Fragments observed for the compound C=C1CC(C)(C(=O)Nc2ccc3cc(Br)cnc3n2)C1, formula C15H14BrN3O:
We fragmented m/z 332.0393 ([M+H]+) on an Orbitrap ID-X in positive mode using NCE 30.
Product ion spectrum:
| m/z | rel. int. | ion |
|---|---|---|
| 79.0541 | 194 | C6H7+ |
| 81.0698 | 999 | C6H9+ |
| 108.0807 | 45 | C7H10N+ |
| 109.0647 | 234 | C7H9O+ |
| 223.9819 | 200 | C8H7BrN3+ |
| 224.9661 | 36 |  |
| 249.9611 | 426 | C9H5BrN3O+ |
| 259.9817 | 24 | C11H7BrN3+ |
| 287.0181 | 51 |  |
| 292.0085 | 22 | C12H11BrN3O+ |
| 304.0446 | 38 | C14H15BrN3+ |
| 332.0392 | 106 | C15H15BrN3O+ |
